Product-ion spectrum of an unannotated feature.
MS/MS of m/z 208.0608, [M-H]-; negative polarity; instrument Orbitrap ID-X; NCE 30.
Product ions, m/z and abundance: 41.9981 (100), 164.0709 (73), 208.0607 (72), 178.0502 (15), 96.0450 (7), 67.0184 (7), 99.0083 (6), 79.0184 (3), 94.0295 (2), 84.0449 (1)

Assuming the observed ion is [M-H]-, M is 208.0608 + 1.0073 = 209.0681 Da.
5 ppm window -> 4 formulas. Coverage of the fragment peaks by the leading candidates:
C5H12ClN5O2 +0.6 ppm, 95%
C8H13F2NOS -2.5 ppm, 66%
C11H12FNS +3.0 ppm, 0%
C10H11NO4 -3.5 ppm, 100%
best_formula=C10H11NO4 ppm_error=-3.5 rdbe=6
Taking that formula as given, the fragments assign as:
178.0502 C9H8NO3-, loss of formaldehyde (CH2O)
164.0709 C9H10NO2-, loss of carbon dioxide (CO2)
99.0083 C4H3O3-, loss of C6H7NO
96.0450 C5H6NO-, loss of C5H4O3
67.0184 C4H3O-, loss of C6H7NO3
41.9981 CNO-, loss of C9H10O3; cyanate
Substructures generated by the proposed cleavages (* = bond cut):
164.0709 *C1CC(=O)N(Cc2ccco2)C1
99.0083 *C(=O)CC(*)C(=O)O
67.0184 *c1ccco1
All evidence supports C10H11NO4 with the connectivity C(c1ccco1)N1CC(C(=O)O)CC1=O.
Molecule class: Organoheterocyclic compounds > Pyrrolidines
